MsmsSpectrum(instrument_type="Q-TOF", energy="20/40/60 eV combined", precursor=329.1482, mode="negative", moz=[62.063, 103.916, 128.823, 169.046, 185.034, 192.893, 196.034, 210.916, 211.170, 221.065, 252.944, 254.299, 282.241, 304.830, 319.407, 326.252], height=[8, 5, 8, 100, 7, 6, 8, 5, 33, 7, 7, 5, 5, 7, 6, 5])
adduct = [M-H]-
formula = C16H21F3N2O2
smiles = O=C(C)NC(C)(C(=O)NCC(C)C)c1cccc(C(F)(F)F)c1
